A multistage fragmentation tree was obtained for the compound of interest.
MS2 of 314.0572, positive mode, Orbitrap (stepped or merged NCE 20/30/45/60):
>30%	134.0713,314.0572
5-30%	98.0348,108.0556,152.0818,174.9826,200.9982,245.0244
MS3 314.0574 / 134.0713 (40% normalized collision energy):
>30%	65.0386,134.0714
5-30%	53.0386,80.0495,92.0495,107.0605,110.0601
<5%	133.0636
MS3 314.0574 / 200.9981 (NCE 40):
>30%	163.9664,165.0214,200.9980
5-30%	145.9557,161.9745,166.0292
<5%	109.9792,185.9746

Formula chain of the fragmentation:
C12H14Cl2N5O+, minus C5H6Cl2N2O gives C7H8N3+
C12H14Cl2N5O+, minus C4H7N3O gives C8H7Cl2N2+
ADDUCT: [M+H]+
FORMULA: C12H13Cl2N5O
SMILES: Clc1cnc(NCC2CCC(c3ncn[nH]3)O2)c(Cl)c1
